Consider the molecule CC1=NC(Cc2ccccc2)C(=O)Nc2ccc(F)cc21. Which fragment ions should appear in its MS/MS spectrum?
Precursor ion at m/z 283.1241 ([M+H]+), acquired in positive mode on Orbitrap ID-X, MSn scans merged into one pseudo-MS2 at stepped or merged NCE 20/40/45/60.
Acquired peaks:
strong (>30%): 148.056 179.062 283.124
medium (5-30%): 65.039 91.054 103.054 107.029 131.049 134.040 149.063 163.067 238.103
